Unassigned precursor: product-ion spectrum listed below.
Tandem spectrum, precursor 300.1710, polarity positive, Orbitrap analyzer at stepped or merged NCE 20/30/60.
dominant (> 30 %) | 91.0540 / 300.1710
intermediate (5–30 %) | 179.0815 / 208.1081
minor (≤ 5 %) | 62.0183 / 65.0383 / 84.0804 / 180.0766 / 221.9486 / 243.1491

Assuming [M+H]+, what neutral mass results? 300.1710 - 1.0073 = 299.1637 Da.
The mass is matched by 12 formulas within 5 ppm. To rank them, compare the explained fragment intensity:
C17H21N3O2 +1.2 ppm, 98%
C10H21N9S -1.1 ppm, 97%
C14H22FN3O3 -2.7 ppm, 97%
Spectrum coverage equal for C17H21N3O2 and C10H21N9S. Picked C17H21N3O2, +1.2 ppm, RDBE 9.
Peak-by-peak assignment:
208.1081 C10H14N3O2+, loss of toluene (C7H8)
179.0815 C9H11N2O2+, loss of C8H11N
91.0540 C7H7+, loss of C10H15N3O2; benzyl/tropylium
65.0383 C5H5+, loss of C12H17N3O2
Substructure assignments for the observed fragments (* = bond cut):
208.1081 *n1c(N2CCCCC2)cc(=O)n(C)c1=O
91.0540 *Cc1ccccc1
Verdict: 1-benzyl-3-methyl-6-piperidin-1-ylpyrimidine-2,4-dione, formula C17H21N3O2, SMILES Cn1c(=O)cc(N2CCCCC2)n(Cc2ccccc2)c1=O.
A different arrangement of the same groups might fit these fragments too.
